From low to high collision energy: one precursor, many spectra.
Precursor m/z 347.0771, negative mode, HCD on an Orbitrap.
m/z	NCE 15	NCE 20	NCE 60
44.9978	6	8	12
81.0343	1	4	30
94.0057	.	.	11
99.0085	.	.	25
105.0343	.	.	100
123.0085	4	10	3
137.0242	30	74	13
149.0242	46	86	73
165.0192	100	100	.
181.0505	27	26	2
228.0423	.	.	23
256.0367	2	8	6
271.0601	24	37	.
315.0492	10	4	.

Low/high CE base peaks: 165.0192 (C8H5O4-) / 105.0343 (C7H5O-).
Which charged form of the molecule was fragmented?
[M-H]-
Can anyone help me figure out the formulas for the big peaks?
271.0601 C15H11O5-, 228.0423 C13H8O4-, 181.0505 C9H9O4-, 165.0192 C8H5O4-, 149.0242 C8H5O3-, 137.0242 C7H5O3-, 123.0085 C6H3O3-, 105.0343 C7H5O-
Which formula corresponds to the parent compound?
C17H16O8
Chemical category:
Benzene and substituted derivatives / Diphenylethers
What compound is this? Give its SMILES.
COC(=O)c1c(O)cc(C)cc1Oc1c(OC)cc(O)cc1C(=O)O
